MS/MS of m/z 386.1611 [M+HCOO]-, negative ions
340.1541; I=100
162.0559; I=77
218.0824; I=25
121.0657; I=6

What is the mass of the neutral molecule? 341.1627
From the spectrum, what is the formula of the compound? C20H23NO4
Give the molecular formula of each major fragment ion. 340.1541 C20H22NO4-; 218.0824 C12H12NO3-; 162.0559 C9H8NO2-
Compound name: 7-[3-(3-ethylphenoxy)-2-hydroxypropoxy]-1,2,3,4-tetrahydroquinolin-2-one
Identify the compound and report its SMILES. CCc1cccc(OCC(O)COc2ccc3c(c2)NC(=O)CC3)c1
Instrument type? Bruker timsTOF Pro 2
CE: 20 eV
CCS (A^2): 205.6
